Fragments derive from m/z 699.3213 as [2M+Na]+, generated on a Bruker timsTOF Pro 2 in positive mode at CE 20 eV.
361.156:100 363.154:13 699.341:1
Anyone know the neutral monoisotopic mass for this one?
338.1664
So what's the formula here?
C17H26N2O3S
